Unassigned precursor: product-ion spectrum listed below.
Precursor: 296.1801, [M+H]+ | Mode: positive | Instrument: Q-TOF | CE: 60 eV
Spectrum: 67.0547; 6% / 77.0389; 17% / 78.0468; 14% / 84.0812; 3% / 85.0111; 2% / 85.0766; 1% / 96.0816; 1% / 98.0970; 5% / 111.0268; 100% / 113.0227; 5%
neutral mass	295.1718
precursor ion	C15H26N3OS+
fragments	111.0268 C6H7S+; 98.0970 C6H12N+; 84.0812 C5H10N+; 78.0468 C6H6+; 67.0547 C5H7+
formula	C15H25N3OS
rdbe	5
groups	amide, tertiary amine, piperazine, thiophene
smiles	Cc1ccc(CNC(=O)CN2CCN(C)C(C)(C)C2)s1
name	N-[(5-methylthiophen-2-yl)methyl]-2-(3,3,4-trimethylpiperazin-1-yl)acetamide
